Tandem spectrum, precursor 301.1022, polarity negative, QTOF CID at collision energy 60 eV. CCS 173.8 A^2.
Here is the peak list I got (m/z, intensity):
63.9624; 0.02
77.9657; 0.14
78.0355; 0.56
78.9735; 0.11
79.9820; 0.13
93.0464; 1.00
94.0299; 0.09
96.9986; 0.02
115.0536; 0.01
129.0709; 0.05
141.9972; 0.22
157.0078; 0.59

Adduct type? [M-H]-. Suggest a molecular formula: C16H18N2O2S. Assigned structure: c1ccc2c(c1)CC(C)(CNS(=O)(=O)c1cccnc1)C2.
